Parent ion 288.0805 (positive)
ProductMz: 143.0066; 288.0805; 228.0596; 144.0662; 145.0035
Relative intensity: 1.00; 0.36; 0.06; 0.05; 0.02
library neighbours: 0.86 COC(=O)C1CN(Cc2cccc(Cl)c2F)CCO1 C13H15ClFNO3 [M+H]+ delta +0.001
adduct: [M+H]+
neutral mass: 287.0724
formula: C13H15ClFNO3
rdbe: 6
smiles: COC(=O)C1CN(Cc2ccc(Cl)cc2F)CCO1
name: methyl 4-[(4-chloro-2-fluorophenyl)methyl]morpholine-2-carboxylate
instrument: Bruker timsTOF Pro 2
collision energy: 20 eV
ccs: 163.4
